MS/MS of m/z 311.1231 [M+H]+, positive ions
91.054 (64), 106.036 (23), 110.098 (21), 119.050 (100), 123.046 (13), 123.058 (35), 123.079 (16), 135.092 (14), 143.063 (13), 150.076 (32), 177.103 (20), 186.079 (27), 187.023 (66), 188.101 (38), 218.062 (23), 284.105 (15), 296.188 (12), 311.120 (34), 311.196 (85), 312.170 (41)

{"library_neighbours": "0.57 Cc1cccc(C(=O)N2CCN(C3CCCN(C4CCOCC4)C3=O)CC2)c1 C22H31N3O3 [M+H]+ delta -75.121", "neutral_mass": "310.1151", "formula": "C15H19FN2O2S", "fragments": "187.023 C8H8FO2S+; 143.063 C6H11N2S+; 91.054 C7H7+", "rdbe": "7", "groups": "nitrile; sulfonamide; benzene ring; aryl fluoride", "smiles": "Cc1cc(S(=O)(=O)N(C)C(C)(C#N)C2CC2)cc(C)c1F", "instrument": "Bruker timsTOF Pro 2", "collision_energy": "20/40/60 eV combined", "ccs": "180.7"}
